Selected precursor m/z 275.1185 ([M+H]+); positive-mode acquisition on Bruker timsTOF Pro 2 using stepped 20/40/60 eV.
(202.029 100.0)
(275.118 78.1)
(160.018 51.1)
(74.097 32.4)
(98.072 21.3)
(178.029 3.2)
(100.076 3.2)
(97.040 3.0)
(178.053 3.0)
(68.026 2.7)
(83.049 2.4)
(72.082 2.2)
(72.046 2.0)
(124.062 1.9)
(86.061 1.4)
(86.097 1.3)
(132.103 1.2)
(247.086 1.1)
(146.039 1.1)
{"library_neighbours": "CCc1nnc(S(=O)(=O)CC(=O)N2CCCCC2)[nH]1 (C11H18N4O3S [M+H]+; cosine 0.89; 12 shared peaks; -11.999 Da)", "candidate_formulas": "C6H17F2N6O2P (-2.3 ppm), C10H18N4O3S (+4.6 ppm), C10H18F4N2S (-5.3 ppm), C8H20F2N4S2 (+5.4 ppm), C13H20FO3P (-8.0 ppm); 24 CHNOPSFCl formulas within 10 ppm", "formula": "C10H18N4O3S", "precursor_ion": "C10H19N4O3S+", "smiles": "CCc1nnc(S(=O)(=O)CC(=O)N(CC)CC)[nH]1"}
